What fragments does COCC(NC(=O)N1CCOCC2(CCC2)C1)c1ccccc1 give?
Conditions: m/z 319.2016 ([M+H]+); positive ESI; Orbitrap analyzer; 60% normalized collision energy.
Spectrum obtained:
140.1073 ... 9
112.1124 ... 13
105.0700 ... 16
103.0543 ... 42
95.0492 ... 8
91.0544 ... 17
88.0394 ... 9
81.0699 ... 100
79.0542 ... 40
74.0601 ... 10
70.0287 ... 24
55.0543 ... 9
44.0495 ... 21
42.0340 ... 8
